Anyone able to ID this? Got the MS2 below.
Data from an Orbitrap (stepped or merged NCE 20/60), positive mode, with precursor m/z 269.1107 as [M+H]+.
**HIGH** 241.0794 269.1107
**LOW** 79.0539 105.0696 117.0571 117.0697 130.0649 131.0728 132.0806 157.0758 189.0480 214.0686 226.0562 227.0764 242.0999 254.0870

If [M+H]+ is correct, the neutral compound is 269.1107 - 1.0073 = 268.1034 Da.
Exam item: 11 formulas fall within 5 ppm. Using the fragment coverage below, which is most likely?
C16H16N2S 0.0 ppm, 100%
C10H15F3N2O3 -0.2 ppm, 79%
C8H12N8O3 +0.7 ppm, 86%
C6H14F2N8S +1.5 ppm, 100%
C13H17FN2OS -4.2 ppm, 91%
Tie-break: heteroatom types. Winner C16H16N2S (0.0 ppm, RDBE 10); runner-up C6H14F2N8S needs more element kinds.
Assigned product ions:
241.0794 C14H13N2S+, loss of ethylene (C2H4)
79.0539 C6H7+, loss of C10H10N2S
Which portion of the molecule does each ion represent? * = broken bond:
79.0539 *c1ccc(*)cc1
Spectrum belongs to Pifithrin-Beta (C16H16N2S); structure given as Cc1ccc(-c2cn3c4c(sc3n2)CCCC4)cc1.
What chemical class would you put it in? Imidazoles
